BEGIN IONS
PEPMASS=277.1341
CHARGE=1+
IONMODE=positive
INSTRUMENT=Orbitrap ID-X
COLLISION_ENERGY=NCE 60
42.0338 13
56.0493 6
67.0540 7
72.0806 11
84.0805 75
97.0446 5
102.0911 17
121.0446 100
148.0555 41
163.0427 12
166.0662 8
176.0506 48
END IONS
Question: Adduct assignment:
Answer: [M+H]+
Question: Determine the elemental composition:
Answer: C15H17FN2O2
Question: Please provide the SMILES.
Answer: Cc1cc(F)cc2[nH]c(C(=O)NC3(CCO)CC3)cc12
